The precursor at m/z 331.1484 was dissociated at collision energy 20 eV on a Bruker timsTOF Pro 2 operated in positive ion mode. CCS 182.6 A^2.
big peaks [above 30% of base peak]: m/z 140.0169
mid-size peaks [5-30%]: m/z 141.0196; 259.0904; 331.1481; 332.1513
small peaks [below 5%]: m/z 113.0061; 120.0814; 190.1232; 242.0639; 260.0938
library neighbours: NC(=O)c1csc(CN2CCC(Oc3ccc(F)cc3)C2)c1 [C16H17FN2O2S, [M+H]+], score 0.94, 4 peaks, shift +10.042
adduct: [M+H]+
candidate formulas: C8H23FN8OS2 (-2.7 ppm), C18H22N2O2S (+2.8 ppm), C15H26N2O2S2 (-7.4 ppm); 59 CHNOPSFCl formulas within 10 ppm
formula: C18H22N2O2S
precursor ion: C18H23N2O2S+
smiles: CC1(C)COC(c2ccccc2)CN1Cc1cc(C(N)=O)cs1
